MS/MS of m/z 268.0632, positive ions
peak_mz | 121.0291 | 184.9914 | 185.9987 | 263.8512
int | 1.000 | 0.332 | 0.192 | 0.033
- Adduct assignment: [M+H-NH3]+
- Which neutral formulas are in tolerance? C12H16N2O4S (-2.1 ppm), C14H17ClO4 (+3.3 ppm), C8H18ClN4O3P (+6.9 ppm); 42 CHNOPSFCl formulas within 10 ppm
- Top-ranked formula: C12H16N2O4S
- Write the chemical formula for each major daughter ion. 184.9914 C7H5O4S+; 121.0291 C7H5O2+
- What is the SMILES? CC1C(N)CCN1S(=O)(=O)c1ccc2c(c1)OCO2
- Instrument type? Bruker timsTOF Pro 2
- CE: stepped 20/40/60 eV
- Collision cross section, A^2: 153.0
